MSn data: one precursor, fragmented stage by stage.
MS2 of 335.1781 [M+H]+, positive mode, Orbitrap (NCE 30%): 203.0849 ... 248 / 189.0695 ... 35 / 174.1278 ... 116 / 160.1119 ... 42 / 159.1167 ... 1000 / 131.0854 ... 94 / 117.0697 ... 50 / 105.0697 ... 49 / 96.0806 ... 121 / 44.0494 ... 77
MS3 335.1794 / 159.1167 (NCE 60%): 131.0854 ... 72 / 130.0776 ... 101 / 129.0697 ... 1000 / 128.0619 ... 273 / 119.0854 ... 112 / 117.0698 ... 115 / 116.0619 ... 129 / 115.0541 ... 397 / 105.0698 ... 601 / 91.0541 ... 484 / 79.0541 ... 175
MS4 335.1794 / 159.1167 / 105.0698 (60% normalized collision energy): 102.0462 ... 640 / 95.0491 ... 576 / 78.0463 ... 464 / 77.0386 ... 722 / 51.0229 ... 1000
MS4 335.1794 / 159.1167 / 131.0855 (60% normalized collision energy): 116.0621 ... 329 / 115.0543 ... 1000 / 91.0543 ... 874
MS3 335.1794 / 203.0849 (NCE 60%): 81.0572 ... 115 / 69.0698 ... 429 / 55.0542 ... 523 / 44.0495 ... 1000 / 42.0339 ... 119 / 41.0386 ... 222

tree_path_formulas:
C18H27N2O2S+, minus C6H12N2O2S gives C12H15+, minus C4H6 gives C8H9+
C18H27N2O2S+, minus C6H12N2O2S gives C12H15+, minus C2H4 gives C10H11+
C18H27N2O2S+, minus C10H12 gives C8H15N2O2S+
FORMULA: C18H26N2O2S
SMILES: Cc1ccccc1C1CC(C)N(S(=O)(=O)CC(C)(C)CC#N)C1
